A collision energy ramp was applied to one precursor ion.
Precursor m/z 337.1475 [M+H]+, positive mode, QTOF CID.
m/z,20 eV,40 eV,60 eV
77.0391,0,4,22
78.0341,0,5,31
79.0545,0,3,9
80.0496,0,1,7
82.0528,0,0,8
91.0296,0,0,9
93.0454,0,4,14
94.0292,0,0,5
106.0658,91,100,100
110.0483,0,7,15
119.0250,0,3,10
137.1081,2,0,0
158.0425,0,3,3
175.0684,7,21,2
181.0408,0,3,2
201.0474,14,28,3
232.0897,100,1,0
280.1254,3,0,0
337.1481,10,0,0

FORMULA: C16H18F2N4O2
SMILES: CC(c1cccnc1)N(C)C(=O)Nc1cccc(OCC(F)F)n1
NAME: 3-[6-(2,2-difluoroethoxy)pyridin-2-yl]-1-methyl-1-[1-(pyridin-3-yl)ethyl]urea
